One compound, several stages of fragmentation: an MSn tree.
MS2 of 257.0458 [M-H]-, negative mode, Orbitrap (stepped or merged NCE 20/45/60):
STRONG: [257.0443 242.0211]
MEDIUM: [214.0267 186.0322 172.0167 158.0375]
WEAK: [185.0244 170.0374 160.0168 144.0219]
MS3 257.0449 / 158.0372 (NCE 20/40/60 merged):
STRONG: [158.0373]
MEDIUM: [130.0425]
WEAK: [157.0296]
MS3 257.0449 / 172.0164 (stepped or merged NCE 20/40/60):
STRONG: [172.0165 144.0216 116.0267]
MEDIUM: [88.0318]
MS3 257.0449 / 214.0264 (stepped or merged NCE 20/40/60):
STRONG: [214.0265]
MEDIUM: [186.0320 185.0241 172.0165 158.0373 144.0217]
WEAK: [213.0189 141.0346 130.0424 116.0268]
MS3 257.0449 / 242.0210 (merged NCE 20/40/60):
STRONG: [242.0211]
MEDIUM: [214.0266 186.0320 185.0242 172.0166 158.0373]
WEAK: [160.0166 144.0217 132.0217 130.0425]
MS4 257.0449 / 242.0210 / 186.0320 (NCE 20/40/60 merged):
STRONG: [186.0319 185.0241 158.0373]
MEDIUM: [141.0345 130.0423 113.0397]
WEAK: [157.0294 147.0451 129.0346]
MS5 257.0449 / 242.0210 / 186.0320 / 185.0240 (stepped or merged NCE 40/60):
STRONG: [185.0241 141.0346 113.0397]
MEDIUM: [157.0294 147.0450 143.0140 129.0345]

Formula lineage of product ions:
C14H9O5-, minus C2H3O gives C12H6O4-
C14H9O5-, minus CH3 gives C13H6O5-, minus C2O2 gives C11H6O3-, minus H gives C11H5O3-
- Which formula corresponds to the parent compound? C14H10O5
- Translate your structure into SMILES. COc1cc(O)cc2oc3cc(O)ccc3c(=O)c12
